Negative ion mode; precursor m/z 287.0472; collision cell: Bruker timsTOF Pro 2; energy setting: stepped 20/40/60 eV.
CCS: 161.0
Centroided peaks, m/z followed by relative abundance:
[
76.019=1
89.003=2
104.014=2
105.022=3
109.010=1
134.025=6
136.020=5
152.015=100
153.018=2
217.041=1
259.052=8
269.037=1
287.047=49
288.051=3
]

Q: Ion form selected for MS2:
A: [M-H]-
Q: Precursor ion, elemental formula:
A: C14H8FN2O4-
Q: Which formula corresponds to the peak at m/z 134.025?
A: C7H4NO2-
Q: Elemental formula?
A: C14H9FN2O4
Q: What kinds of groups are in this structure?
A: amide, phenol, benzene ring, furan, aryl fluoride
Q: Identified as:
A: N-(5-fluoro-2-hydroxyphenyl)-5-(furan-2-yl)-1,3-oxazole-4-carboxamide
Q: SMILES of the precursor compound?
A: O=C(Nc1cc(F)ccc1O)c1ncoc1-c1ccco1
